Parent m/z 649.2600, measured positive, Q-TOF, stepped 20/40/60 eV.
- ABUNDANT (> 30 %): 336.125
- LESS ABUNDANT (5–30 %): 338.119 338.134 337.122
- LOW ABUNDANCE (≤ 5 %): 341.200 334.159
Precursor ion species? [2M+Na]+. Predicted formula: C15H23NO4S. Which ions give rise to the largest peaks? 336.125 C15H23NNaO4S+.
